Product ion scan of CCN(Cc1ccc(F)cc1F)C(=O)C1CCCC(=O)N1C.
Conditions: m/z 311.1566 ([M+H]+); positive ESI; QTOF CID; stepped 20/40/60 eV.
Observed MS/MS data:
(84.0811 0.14)(C5H10N+) (112.0760 1.00)(C6H10NO+) (127.0358 0.28)(C7H5F2+) (172.0932 0.02)(C9H12F2N+) (311.1574 0.18)(C16H21F2N2O2+)
